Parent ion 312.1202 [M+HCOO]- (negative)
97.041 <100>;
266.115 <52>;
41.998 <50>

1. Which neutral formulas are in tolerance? C12H17N3O4 (+0.3 ppm), C10H19F2N3OS (+1.2 ppm), C12H23ClFNS (-1.4 ppm), C7H18ClN7O2 (+3.5 ppm), C9H18FN3O5 (-3.9 ppm); 6 CHNOPSFCl formulas within 5 ppm
2. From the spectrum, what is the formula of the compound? C12H17N3O4
3. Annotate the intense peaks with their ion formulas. 266.115 C12H16N3O4-; 97.041 C4H5N2O-; 41.998 CNO-
4. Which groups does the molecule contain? urea
5. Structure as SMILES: Cc1cc(NC(=O)NCC2CC3COCC3O2)on1
6. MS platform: Orbitrap ID-X, MSn scans merged into one pseudo-MS2
7. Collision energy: merged NCE 15/20/40/60
